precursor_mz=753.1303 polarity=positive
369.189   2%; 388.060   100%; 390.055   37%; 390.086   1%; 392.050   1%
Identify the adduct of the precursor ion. [2M+Na]+. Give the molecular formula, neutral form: C17H17Cl2N3O2. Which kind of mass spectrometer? Bruker timsTOF Pro 2. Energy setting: 20/40/60 eV combined. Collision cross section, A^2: 245.6.
